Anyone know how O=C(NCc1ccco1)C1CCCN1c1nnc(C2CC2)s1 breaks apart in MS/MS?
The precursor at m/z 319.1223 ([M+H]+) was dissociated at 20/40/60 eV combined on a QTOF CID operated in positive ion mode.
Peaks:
peak_list = {71.990: 22, 81.034: (358, "C5H5O+"), 125.017: (341, "C5H5N2S+"), 194.075: (999, "C9H12N3S+"), 196.072: 57, 222.070: (271, "C10H12N3OS+"), 319.123: (245, "C15H19N4O2S+")}
